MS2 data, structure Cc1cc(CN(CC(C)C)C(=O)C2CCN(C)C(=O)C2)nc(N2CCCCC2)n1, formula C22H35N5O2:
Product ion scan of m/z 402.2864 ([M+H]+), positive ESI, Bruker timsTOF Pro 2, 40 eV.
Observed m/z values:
          m/e Abundance (%)    Annotation
-----------------------------------------
      112.076            12      C6H10NO+
      122.060             3       C7H8NO+
      140.071           100     C7H10NO2+
      178.134             3     C10H16N3+
      190.134             3     C11H16N3+
      205.145             4     C11H17N4+
      261.207             3     C15H25N4+
      262.216            14
      263.223            33     C15H27N4+
      402.287             4   C22H36N5O2+
CCS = 198.4
